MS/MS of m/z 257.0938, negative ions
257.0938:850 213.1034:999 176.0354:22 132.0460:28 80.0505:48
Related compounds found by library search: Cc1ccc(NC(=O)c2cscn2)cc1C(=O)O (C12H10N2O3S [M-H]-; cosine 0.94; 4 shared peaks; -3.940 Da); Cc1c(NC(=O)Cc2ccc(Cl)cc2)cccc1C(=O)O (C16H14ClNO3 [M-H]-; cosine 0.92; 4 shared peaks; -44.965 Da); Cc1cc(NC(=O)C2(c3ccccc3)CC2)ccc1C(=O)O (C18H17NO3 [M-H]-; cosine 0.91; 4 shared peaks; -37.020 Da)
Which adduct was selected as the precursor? [M-H]-
Possible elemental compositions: C8H20Cl2N4O (-1.3 ppm), C14H14N2O3 (+2.5 ppm), C11H18ClF3O (+4.8 ppm), C9H20FO5P (-8.4 ppm); 25 CHNOPSFCl formulas within 10 ppm
Neutral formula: C14H14N2O3
Identify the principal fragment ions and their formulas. 213.1034 C13H13N2O-; 80.0505 C5H6N-
What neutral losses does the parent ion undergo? CO2 (carbon dioxide) to 213.1034
Give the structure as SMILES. Cc1cc(NC(=O)c2cccn2C)ccc1C(=O)O
Which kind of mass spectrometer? Bruker timsTOF Pro 2
Energy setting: 20 eV
CCS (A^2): 161.2
